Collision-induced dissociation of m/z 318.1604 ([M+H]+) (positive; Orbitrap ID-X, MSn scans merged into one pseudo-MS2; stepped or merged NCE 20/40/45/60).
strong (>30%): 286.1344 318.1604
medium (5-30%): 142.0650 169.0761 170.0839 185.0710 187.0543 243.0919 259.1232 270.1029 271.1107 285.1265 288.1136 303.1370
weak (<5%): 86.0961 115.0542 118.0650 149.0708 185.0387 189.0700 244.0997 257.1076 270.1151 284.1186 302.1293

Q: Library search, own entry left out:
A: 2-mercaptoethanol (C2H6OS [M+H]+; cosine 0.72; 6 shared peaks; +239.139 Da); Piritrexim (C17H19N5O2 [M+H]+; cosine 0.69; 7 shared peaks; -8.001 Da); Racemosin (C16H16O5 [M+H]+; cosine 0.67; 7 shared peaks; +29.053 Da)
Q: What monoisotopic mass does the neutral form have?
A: 317.1528
Q: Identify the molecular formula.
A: C20H19N3O
Q: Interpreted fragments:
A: 303.1370 C19H17N3O+, 288.1136 C18H14N3O+, 286.1344 C19H16N3+, 285.1265 C19H15N3+, 284.1186 C19H14N3+, 270.1029 C18H12N3+, 170.0839 C11H10N2+, 169.0761 C11H9N2+
Q: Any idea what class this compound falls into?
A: Substituted pyrroles
Q: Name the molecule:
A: Obatoclax
Q: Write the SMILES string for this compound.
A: COc1cc(=C2C=c3ccccc3=N2)[nH]c1=Cc1[nH]c(C)cc1C
